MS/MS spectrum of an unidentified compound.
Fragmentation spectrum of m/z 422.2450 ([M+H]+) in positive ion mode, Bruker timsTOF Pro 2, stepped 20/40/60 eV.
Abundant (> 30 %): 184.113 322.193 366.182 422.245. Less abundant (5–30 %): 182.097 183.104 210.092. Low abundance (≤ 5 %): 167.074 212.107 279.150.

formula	C25H31N3O3
smiles	Cc1ccc2nc(C3CC3)cc(C(=O)N3CC4CN(C(=O)OC(C)(C)C)CC4C3)c2c1
